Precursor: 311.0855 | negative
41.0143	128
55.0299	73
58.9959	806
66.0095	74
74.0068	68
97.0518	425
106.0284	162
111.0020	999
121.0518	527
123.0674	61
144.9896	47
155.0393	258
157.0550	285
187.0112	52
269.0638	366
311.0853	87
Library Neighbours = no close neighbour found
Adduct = [M-H]-
Candidate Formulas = C17H13F5 (-3.1 ppm), C10H16N8S2 (-3.7 ppm), C18H17O3P (+4.0 ppm), C9H15ClF2N6O2 (+4.7 ppm); 29 CHNOPSFCl formulas within 5 ppm
Formula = C10H16N8S2
Class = Thiazoles
Name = Tiotidine
Smiles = CN=C(NC#N)NCCSCc1csc(N=C(N)N)n1
Instrument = Orbitrap ID-X, MSn scans merged into one pseudo-MS2
Collision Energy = stepped or merged NCE 15/20/40/60
